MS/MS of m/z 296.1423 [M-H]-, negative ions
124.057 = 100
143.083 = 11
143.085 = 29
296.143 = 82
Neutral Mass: 297.1489
Candidate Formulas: C16H24ClNO2 (+0.1 ppm), C15H24NO3P (+0.7 ppm), C14H20FN3O3 (+2.4 ppm), C11H25Cl2N5 (+2.9 ppm), C9H23N5O4S (+8.4 ppm); 22 CHNOPSFCl formulas within 10 ppm
Formula: C14H20FN3O3
Rdbe: 6
Groups: amide, alcohol, tertiary amine, benzene ring, aryl fluoride
Smiles: C(=O)(NCC(O)CN(C)C)C(=O)Nc1ccc(C)c(F)c1
Instrument: Bruker timsTOF Pro 2
Collision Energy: 20 eV
Ccs: 176.5
